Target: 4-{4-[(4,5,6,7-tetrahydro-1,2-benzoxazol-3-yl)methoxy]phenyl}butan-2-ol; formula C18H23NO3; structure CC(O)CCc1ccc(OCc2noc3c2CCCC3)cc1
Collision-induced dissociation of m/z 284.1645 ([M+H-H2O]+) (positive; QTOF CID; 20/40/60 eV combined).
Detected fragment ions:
[77.039, 14] (C6H5+)
[79.054, 18] (C6H7+)
[81.070, 12] (C6H9+)
[91.055, 14] (C7H7+)
[108.081, 14] (C7H10N+)
[136.076, 53] (C8H10NO+)
[137.085, 14] (C8H11NO+)
[161.097, 37] (C11H13O+)
[214.123, 28] (C14H16NO+)
[242.118, 100] (C15H16NO2+)
[284.165, 56] (C18H22NO2+)
